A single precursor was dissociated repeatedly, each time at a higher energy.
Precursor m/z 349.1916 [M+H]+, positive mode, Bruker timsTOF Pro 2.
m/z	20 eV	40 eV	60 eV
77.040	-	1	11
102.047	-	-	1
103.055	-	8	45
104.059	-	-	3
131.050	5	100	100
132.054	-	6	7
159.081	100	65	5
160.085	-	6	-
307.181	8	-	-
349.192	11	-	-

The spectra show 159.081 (C11H11O+) as the strongest signal at low energy, with 131.050 (C9H7O+) taking its place at high energy.
Question: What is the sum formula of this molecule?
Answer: C22H24N2O2
Question: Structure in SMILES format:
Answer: CC(=O)N1CCCN(C(=O)c2ccc(C3CCC3)cc2)c2ccccc21
Question: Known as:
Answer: 1-[5-(4-cyclobutylbenzoyl)-2,3,4,5-tetrahydro-1H-1,5-benzodiazepin-1-yl]ethan-1-one
